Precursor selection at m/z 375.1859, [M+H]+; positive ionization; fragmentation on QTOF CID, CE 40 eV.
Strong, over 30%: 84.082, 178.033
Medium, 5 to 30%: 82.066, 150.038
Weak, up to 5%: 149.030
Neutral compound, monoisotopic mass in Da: 374.1776. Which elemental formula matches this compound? C19H26N4O2S. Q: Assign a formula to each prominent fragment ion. 178.033 C9H8NOS+, 150.038 C8H8NS+, 149.030 C8H7NS+, 84.082 C5H10N+, 82.066 C5H8N+. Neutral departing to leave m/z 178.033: C10H19N3O. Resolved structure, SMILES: CN1CCCC1C(=O)N1CCN(Cc2ccc3c(c2)sc(=O)n3C)CC1.
